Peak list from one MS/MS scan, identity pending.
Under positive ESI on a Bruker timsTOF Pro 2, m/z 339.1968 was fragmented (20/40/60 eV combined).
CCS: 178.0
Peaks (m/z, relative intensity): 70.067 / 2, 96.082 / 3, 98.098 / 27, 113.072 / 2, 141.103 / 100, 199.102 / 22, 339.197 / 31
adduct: [M+H]+
neutral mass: 338.1889
precursor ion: C15H27N6OS+
fragments: 199.102 C8H15N4S+, 141.103 C7H13N2O+, 98.098 C6H12N+, 96.082 C6H10N+
formula: C15H26N6OS
rdbe: 6
groups: tertiary amine; aniline nitrogen; urea; piperidine; piperazine
smiles: CCc1nsc(N2CCN(C(=O)NC3CCN(C)CC3)CC2)n1
